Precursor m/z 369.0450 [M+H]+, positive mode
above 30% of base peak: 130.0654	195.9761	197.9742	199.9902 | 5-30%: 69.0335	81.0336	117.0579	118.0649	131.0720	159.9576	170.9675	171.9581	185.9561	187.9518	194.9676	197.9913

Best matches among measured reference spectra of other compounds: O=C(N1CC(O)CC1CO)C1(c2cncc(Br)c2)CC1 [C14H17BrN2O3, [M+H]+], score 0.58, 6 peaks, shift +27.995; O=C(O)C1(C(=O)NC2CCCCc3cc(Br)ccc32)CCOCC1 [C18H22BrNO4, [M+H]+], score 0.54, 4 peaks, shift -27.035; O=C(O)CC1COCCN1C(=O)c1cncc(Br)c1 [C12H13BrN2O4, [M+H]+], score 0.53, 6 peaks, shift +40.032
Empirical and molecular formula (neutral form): C15H17BrN2O4
Interpreted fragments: 197.9913 C8H9BrN+; 195.9761 C8H7BrN+; 185.9561 C6H5BrNO+; 130.0654 C9H8N+; 69.0335 C4H5O+
RDB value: 8
What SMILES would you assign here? O=C(NCC1(C(=O)O)CC1)C1CCOC1c1cncc(Br)c1
MS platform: Bruker timsTOF Pro 2
Which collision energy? 60 eV
CCS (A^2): 176.7
